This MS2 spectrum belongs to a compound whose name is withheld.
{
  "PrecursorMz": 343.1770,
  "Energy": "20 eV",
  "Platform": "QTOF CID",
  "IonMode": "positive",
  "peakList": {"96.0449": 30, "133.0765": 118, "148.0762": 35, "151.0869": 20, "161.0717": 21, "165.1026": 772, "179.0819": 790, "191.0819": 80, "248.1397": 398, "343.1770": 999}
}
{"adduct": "[M+H]+", "formula": "C18H22N4O3", "smiles": "O=C(c1c[nH]nc1C1CCOCC1)N1CCC(Oc2ccccn2)C1"}
